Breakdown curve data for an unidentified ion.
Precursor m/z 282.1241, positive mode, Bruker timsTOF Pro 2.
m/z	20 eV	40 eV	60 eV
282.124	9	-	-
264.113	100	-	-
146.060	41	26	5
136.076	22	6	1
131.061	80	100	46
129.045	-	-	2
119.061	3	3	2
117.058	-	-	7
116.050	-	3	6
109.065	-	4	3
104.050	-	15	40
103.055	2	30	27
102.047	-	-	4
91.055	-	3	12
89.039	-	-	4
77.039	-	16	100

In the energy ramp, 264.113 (C16H14N3O+) starts as the base peak and 77.039 (C6H5+) ends as it.
What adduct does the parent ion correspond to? [M+H]+. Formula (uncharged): C16H15N3O2. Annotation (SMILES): Cc1cccc(NC(=O)Cn2ncc3ccccc32)c1O. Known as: N-(2-hydroxy-3-methylphenyl)-2-(1H-indazol-1-yl)acetamide.
